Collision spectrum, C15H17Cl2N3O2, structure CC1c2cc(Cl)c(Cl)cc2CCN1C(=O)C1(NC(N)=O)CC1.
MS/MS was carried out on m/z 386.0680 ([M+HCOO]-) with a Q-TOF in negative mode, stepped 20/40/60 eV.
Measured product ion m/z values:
125.0356: 0.16 | 297.0565: 1.00 | 340.0617: 0.55 | 386.0693: 0.04
Collision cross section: 185.2
